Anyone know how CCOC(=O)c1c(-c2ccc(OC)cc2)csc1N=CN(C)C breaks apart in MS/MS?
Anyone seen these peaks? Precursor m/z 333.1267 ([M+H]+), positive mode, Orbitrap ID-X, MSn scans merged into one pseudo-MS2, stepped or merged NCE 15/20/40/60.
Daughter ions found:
46.0651:19[C2H8N+] 199.0086:6 202.0320:5 214.0322:7[C12H8NOS+] 232.0427:13[C12H10NO2S+] 242.0270:8[C13H8NO2S+] 272.0615:9[C14H12N2O2S+] 287.0849:100[C15H15N2O2S+]
